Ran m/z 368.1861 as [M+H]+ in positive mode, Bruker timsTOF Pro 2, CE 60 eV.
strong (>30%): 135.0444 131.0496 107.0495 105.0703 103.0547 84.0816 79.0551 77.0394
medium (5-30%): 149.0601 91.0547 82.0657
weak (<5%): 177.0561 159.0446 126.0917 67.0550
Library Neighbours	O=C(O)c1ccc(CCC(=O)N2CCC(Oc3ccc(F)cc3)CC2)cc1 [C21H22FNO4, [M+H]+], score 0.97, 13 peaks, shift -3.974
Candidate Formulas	C22H25NO4 (+1.3 ppm), C19H26FNO5 (-1.8 ppm), C20H30FNS2 (-4.2 ppm), C12H27Cl2N9 (+5.9 ppm), C16H30ClNO6 (+7.2 ppm); 53 CHNOPSFCl formulas within 10 ppm
Formula	C22H25NO4
Diagnostic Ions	91.0547 = benzyl/tropylium; 84.0816 = tetrahydropyridinium (piperidine type); 77.0394 = phenyl
Groups	carboxylic acid; amide; benzene ring; piperidine
Smiles	Cc1ccc(OC2CCN(C(=O)CCc3ccc(C(=O)O)cc3)CC2)cc1
